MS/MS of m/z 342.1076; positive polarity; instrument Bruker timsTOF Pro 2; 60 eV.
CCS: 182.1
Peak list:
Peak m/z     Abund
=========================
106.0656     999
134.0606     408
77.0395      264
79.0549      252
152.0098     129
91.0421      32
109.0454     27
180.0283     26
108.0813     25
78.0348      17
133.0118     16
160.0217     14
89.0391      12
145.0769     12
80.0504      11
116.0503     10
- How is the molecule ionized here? [M+H]+
- Mass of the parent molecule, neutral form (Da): 341.0998
- Assign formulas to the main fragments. 134.0606 C8H8NO+, 106.0656 C7H8N+, 91.0421 C6H5N+
- Give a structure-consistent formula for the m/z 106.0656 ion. C7H8N+
- Neutral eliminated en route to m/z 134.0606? C10H9FN2S
- Which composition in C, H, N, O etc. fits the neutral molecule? C18H16FN3OS
- Unsaturation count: 12
- Which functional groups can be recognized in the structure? amide, benzene ring, pyridine, thiazole, aryl fluoride
- Top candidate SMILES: Cc1ccc(C(=O)NCc2nc(-c3ccccc3F)cs2)c(C)n1
